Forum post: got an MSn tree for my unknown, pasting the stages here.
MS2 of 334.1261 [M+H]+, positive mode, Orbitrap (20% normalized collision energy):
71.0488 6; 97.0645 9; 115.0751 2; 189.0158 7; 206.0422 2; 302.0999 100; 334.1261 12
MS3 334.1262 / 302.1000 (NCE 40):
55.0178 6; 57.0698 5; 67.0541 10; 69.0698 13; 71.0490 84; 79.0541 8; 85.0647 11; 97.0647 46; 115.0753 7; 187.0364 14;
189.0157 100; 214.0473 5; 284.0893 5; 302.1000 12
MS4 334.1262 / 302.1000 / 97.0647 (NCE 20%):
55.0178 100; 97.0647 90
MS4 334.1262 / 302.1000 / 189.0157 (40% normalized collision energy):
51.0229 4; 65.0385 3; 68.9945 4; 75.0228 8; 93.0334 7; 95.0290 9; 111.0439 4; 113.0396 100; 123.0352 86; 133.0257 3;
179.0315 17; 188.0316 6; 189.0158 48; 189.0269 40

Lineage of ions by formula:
C15H19F3NO4+, minus CH4O gives C14H15F3NO3+, minus C8H6F3NO2 gives C6H9O+
C15H19F3NO4+, minus CH4O gives C14H15F3NO3+, minus C6H11NO gives C8H4F3O2+
1. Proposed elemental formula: C15H18F3NO4
2. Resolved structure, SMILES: COCC(NC(=O)c1ccc(OC(F)(F)F)cc1)C1CCCO1
